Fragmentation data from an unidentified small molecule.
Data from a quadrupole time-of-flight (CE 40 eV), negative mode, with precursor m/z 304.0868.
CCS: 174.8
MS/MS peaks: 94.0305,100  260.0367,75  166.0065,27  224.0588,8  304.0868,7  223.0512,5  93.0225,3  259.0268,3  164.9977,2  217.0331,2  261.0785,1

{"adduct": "[M-H]-", "precursor_ion": "C15H15ClN3O2-", "formula": "C15H16ClN3O2", "rdbe": "9", "smiles": "CN(C)Cc1cc(NC(=O)c2cc[nH]c(=O)c2)ccc1Cl", "name": "N-{4-chloro-3-[(dimethylamino)methyl]phenyl}-2-oxo-1,2-dihydropyridine-4-carboxamide"}
